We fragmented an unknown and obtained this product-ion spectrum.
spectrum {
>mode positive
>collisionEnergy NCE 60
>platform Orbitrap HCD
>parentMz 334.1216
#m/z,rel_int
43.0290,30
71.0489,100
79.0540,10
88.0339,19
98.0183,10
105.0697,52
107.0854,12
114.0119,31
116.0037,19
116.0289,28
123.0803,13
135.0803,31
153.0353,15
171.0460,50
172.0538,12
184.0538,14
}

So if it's [M+H]+, the molecule itself is 334.1216 - 1.0073 = 333.1143 Da.
Of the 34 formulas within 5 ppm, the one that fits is C16H19N3O3S (-1.2 ppm, RDBE 9).
Main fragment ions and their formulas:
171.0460 C6H9N3OS+, loss of C10H11O2
153.0353 C6H7N3S+, loss of C10H13O3
135.0803 C9H11O+, loss of C7H9N3O2S
116.0037 C3H4N2OS+, loss of C13H16NO2
114.0119 C3H4N3S+, loss of C13H16O3
105.0697 C8H9+, loss of C8H11N3O3S
71.0489 C4H7O+, loss of C12H13N3O2S
Cleavage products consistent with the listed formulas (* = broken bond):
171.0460 *Nc1nnc(C2CCCO2)s1
135.0803 *COc1c(C)cccc1C
105.0697 *c1c(C)cccc1C
71.0489 *C1CCCO1
We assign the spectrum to 2-(2,6-dimethylphenoxy)-N-(5-tetrahydro-2-furanyl-1,3,4-thiadiazol-2-yl)acetamide, formula C16H19N3O3S, SMILES Cc1cccc(C)c1OCC(=O)Nc1nnc(C2CCCO2)s1.
Stereochemical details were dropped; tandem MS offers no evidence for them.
